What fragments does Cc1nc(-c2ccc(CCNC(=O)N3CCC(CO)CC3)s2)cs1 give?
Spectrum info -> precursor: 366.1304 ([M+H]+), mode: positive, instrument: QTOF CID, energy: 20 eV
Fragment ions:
major [>30%]: 366.1311 [C17H24N3O2S2+] 142.0871 [C7H12NO2+] 116.1077 [C6H14NO+]. moderate [5-30%]: 251.0314 [C11H11N2OS2+] 225.0520 [C10H13N2S2+] 208.0257 [C10H10NS2+] 196.0254 [C9H10NS2+]. minor [<5%]: 98.0971 [C6H12N+].
Ion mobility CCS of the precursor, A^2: 178.3
